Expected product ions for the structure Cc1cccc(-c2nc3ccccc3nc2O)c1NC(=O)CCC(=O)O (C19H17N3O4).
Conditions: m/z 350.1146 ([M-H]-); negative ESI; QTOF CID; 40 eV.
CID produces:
# +++, > 30 %
232.088,250.099
# ++, 5–30 %
222.103
Ion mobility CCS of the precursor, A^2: 185.4
